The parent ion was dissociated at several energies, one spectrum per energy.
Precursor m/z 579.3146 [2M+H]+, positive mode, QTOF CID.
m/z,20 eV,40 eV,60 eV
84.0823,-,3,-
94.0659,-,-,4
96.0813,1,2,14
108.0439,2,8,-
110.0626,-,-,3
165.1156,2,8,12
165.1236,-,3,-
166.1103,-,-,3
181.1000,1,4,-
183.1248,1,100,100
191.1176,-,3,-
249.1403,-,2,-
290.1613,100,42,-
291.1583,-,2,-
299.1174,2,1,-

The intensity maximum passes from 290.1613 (C14H20N5O2+) at low energy to 183.1248 (C8H15N4O+) at high energy.
Formula: C14H19N5O2
Smiles: Cc1cc[nH]c1C(=O)N1CCCC(O)(Cn2ccnn2)C1
Name: 1-(3-methyl-1H-pyrrole-2-carbonyl)-3-[(1H-1,2,3-triazol-1-yl)methyl]piperidin-3-ol
